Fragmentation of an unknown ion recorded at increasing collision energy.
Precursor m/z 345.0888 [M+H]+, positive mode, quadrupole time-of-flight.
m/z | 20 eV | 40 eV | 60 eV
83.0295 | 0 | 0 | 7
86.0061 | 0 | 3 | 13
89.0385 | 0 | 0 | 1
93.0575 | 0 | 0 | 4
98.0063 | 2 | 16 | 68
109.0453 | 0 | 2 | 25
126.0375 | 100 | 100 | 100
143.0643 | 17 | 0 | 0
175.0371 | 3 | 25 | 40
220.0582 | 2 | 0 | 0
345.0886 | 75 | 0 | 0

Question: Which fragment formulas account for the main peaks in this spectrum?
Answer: 175.0371 C8H6F3O+, 143.0643 C6H11N2S+, 126.0375 C6H8NS+, 98.0063 C4H4NS+, 86.0061 C3H4NS+
Question: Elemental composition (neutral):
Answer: C15H15F3N2O2S
Question: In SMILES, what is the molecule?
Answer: CCC(NC(=O)Cc1cccc(OC(F)(F)F)c1)c1nccs1
